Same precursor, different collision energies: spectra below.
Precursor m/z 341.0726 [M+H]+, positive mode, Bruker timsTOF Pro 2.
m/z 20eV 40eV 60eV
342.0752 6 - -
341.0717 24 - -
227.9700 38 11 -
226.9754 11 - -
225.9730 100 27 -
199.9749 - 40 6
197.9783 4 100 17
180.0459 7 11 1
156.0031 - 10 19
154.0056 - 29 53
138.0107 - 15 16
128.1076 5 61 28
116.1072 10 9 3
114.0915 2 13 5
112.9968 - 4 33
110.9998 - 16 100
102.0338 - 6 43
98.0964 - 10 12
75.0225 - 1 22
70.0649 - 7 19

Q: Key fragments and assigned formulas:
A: 225.9730 C9H5ClNO2S+, 197.9783 C8H5ClNOS+, 154.0056 C7H5ClNO+, 128.1076 C7H14NO+, 114.0915 C6H12NO+, 102.0338 C7H4N+, 98.0964 C6H12N+, 70.0649 C4H8N+
Q: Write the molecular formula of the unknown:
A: C15H17ClN2O3S
Q: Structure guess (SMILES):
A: CC1CN(C(=O)CSc2nc3cc(Cl)ccc3o2)CC(C)O1
